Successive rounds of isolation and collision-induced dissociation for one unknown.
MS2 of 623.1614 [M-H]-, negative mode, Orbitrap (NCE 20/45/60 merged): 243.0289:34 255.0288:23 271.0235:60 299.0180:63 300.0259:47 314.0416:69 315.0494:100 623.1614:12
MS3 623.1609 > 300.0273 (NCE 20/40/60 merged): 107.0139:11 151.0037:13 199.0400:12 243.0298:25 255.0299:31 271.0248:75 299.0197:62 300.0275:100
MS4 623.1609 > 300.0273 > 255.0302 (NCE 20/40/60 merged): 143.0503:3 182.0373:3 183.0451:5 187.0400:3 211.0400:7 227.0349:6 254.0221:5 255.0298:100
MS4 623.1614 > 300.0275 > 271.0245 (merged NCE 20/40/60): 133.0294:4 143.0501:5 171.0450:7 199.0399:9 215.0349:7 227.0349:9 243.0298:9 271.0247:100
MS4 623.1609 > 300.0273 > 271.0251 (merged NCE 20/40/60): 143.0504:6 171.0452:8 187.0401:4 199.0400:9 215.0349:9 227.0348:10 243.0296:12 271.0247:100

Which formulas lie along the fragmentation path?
C28H31O16- -(C13H23O9)-> C15H8O7- -(CHO2)-> C14H7O5-
C28H31O16- -(C13H23O9)-> C15H8O7- -(CHO)-> C14H7O6-
C28H31O16- -(C13H23O9)-> C15H8O7- -(CHO)-> C14H7O6-
formula	C28H32O16
np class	Shikimates and Phenylpropanoids / Flavonoids
smiles	COc1cc(-c2oc3cc(O)cc(O)c3c(=O)c2OC2OC(COC3OC(C)C(O)C(O)C3O)C(O)C(O)C2O)ccc1O
reported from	Calendula officinalis, Ginkgo biloba, among others
